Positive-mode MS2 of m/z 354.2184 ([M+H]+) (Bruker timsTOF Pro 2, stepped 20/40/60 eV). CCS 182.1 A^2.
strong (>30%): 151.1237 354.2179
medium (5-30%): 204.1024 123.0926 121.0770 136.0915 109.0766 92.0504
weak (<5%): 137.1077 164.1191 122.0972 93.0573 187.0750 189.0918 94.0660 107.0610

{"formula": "C21H27N3O2", "rdbe": "10", "groups": "secondary amine, aniline nitrogen, benzene ring, pyridine", "smiles": "CCN(C)c1ccc(CNC(c2ccc3c(c2)OCCO3)C2CC2)cn1"}
